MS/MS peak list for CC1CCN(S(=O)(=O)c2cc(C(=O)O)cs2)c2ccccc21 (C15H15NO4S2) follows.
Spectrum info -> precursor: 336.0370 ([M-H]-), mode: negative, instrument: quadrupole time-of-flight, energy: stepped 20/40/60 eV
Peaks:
30-100%: m/z 146.098; 210.059
5-30%: m/z 80.981; 128.051; 142.067; 144.082
0-5%: m/z 228.086
